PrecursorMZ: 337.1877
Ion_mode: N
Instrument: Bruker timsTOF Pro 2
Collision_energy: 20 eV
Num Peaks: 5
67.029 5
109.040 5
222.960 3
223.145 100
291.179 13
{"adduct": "[M+HCOO]-", "formula": "C15H24N4O2", "groups": "amide, alcohol, tertiary amine, pyrrolidine, pyrazole", "smiles": "O=C(CCn1cccn1)NC1CCCC1N1CCC(O)C1"}
